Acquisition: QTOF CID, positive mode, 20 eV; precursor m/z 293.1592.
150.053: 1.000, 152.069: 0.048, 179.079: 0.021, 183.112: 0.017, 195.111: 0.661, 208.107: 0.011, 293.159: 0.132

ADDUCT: [M+H]+
FORMULA: C12H19F3N4O
FRAGMENTS: 195.111 C8H14F3N2+, 152.069 C6H9F3N+, 150.053 C6H7F3N+
RDBE: 4
GROUPS: tertiary amine; pyrrolidine; trifluoromethyl
SMILES: C1(N(C)Cc2noc(CC)n2)CCN(CC(F)(F)F)C1
